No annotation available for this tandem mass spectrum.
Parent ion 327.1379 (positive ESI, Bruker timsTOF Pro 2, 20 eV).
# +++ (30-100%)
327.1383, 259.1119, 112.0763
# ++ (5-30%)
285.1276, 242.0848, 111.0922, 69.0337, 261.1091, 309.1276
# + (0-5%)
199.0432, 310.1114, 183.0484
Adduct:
[M+H]+
Identify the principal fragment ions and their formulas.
285.1276 C13H21N2O3S+, 259.1119 C11H19N2O3S+, 242.0848 C11H16NO3S+, 112.0763 C6H10NO+, 111.0922 C6H11N2+
Looking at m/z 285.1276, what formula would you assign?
C13H21N2O3S+
From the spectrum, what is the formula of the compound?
C15H22N2O4S
Which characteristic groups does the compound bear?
lactam, methoxy, sulfonamide, benzene ring
Any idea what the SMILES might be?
COCCc1ccc(S(=O)(=O)N2CCNC(=O)CC2C)cc1
